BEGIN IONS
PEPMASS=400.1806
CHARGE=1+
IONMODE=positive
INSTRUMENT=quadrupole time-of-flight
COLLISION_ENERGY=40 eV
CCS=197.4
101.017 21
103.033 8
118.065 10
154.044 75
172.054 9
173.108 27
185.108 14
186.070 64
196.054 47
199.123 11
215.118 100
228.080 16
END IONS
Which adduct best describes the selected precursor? [M+H]+. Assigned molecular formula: C20H25N5O2S. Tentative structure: COCCc1nsc(N2CCOCC2c2c(C)nn(-c3ccccc3)c2C)n1.
